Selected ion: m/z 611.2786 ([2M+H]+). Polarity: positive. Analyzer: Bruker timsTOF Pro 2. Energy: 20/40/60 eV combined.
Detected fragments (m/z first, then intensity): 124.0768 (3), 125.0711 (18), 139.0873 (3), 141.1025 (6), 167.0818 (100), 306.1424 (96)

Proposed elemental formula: C13H18F3N3O2. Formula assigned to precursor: C26H37F6N6O4+. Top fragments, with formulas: 306.1424 C13H19F3N3O2+; 167.0818 C8H11N2O2+; 141.1025 C7H13N2O+; 125.0711 C6H9N2O+. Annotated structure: O=C(NC(C1CC1)C(F)(F)F)N1CCN2C(=O)CCC2C1. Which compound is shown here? N-(1-cyclopropyl-2,2,2-trifluoroethyl)-6-oxo-octahydropyrrolo[1,2-a]pyrazine-2-carboxamide.
